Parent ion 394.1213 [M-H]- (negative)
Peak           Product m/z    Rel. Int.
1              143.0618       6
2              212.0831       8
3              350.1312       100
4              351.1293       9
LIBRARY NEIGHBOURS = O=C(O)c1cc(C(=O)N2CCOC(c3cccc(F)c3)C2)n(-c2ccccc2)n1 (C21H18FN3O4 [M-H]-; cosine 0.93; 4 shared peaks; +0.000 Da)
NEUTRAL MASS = 395.1281
CANDIDATE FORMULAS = C21H18FN3O4 (+1.1 ppm), C18H23Cl2N5O (+1.5 ppm), C16H27ClFN3OS2 (+4.5 ppm); 144 CHNOPSFCl formulas within 10 ppm
FORMULA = C21H18FN3O4
FRAGMENTS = 350.1312 C20H17FN3O2-, 212.0831 C12H10N3O-, 143.0618 C9H7N2-
SMILES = c1ccc(C2CN(C(=O)c3cc(C(=O)O)nn3-c3ccccc3)CCO2)c(F)c1
INSTRUMENT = Bruker timsTOF Pro 2
COLLISION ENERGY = 20 eV
CCS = 203.4
